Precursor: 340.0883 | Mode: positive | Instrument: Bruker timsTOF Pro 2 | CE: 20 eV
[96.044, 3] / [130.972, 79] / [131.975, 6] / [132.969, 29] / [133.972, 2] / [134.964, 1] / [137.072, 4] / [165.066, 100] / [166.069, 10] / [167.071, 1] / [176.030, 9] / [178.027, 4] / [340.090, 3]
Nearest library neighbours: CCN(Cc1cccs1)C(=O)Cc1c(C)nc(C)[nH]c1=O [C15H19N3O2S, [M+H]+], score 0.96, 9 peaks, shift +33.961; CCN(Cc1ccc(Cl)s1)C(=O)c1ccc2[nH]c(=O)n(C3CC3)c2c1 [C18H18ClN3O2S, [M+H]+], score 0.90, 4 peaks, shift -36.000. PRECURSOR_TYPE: [M+H]+. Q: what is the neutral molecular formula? C15H18ClN3O2S. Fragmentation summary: 176.030 C7H11ClNS+, 165.066 C8H9N2O2+, 137.072 C7H9N2O+, 130.972 C5H4ClS+. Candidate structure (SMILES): CCN(Cc1ccc(Cl)s1)C(=O)Cc1c(C)nc(C)[nH]c1=O.
